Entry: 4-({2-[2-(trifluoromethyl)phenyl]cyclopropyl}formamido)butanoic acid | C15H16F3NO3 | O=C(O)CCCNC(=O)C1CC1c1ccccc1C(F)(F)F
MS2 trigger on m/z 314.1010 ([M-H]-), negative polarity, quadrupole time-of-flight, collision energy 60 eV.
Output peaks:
large (>30%): 145.0269 [C7H4F3-] / 125.0392 [C10H5-]
medium (5-30%): 140.0495 [C10H6N-]
small (<5%): 68.9976 / 168.0442 / 171.0231 / 68.9954 [CF3-] / 186.0358 [C11H5FNO-] / 102.0553 [C4H8NO2-] / 140.0521 / 123.0225 [C10H3-] / 143.0296 [C10H4F-]
Ion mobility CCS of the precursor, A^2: 169.1
